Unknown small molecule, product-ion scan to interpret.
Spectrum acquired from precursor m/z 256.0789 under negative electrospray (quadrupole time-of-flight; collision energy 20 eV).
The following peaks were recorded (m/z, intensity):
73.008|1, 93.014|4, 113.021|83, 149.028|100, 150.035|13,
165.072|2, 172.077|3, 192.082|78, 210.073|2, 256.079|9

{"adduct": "[M-H]-", "fragments": "192.082 C11H11FNO-; 149.028 C8H4FNO-; 113.021 C6H3F2-; 93.014 C6H2F-", "formula": "C12H13F2NO3", "rdbe": "6", "groups": "carboxylic acid; amide; benzene ring; aryl fluoride", "name": "2-[1-(2,3-difluorophenyl)-N-propylformamido]acetic acid", "smiles": "CCCN(CC(=O)O)C(=O)c1cccc(F)c1F"}
